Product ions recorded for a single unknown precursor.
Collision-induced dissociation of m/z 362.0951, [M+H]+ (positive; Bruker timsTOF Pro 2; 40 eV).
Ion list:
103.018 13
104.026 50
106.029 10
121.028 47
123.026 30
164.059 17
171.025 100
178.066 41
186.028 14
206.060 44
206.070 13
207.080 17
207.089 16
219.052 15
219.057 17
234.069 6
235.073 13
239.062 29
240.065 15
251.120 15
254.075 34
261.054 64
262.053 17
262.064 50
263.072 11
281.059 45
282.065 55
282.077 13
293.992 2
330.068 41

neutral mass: 361.0874
precursor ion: C17H14F2N3O4+
fragments: 330.068 C16H10F2N3O3+, 282.065 C15H9FN3O2+, 206.070 C13H8N3+, 171.025 C8H5F2O2+, 121.028 C7H5O2+, 106.029 C6H4NO+, 103.018 C7H3O+
neutral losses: CH4O (methanol) to 330.068
formula: C17H13F2N3O4
rdbe: 12
groups: ester, amide, methoxy, benzene ring, pyrazole
smiles: COC(=O)c1n[nH]c2ccc(NC(=O)c3ccc(OC(F)F)cc3)cc12
